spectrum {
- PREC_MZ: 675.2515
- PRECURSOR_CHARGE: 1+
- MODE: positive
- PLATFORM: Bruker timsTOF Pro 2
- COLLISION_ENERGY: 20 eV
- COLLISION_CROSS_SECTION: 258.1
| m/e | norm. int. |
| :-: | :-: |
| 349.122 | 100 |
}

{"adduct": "[2M+Na]+", "formula": "C15H22N2O4S"}
